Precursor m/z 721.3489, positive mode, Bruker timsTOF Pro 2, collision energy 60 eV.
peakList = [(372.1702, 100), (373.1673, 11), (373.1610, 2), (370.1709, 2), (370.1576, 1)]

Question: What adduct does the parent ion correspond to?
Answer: [2M+Na]+
Question: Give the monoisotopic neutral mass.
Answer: 349.1802
Question: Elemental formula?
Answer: C18H24FN3O3
